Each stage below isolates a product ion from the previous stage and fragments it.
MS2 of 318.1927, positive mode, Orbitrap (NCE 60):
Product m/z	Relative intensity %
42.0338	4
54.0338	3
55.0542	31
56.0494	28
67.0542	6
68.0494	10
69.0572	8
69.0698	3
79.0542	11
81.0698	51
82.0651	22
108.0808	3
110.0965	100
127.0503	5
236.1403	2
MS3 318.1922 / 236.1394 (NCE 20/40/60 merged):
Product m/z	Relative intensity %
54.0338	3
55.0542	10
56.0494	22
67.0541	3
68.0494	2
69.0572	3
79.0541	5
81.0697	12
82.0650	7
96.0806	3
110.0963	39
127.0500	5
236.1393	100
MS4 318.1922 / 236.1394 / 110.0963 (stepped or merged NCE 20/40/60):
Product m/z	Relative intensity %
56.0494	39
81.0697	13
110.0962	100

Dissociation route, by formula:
C16H24N5O2+, minus C4H6N2 gives C12H18N3O2+, minus C5H6N2O2 gives C7H12N+
Adduct: [M+H]+
Formula: C16H23N5O2
Smiles: COc1cnc(OC2CCN(CCn3cc(C)cn3)CC2)nc1
